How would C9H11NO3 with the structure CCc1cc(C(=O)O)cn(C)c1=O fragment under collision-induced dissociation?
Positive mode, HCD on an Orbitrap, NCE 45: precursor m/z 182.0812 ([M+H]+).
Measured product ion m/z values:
MAJOR, 30-100%: [138.0549,139.0627,166.0499,167.0576,180.0656,182.0811]
MODERATE, 5-30%: [91.0541,92.0494,93.0572,94.0651,95.0490,106.0651,110.0600,122.0600,123.0678,136.0757,138.0913,154.0498,154.0861]
MINOR, 0-5%: [124.0394]
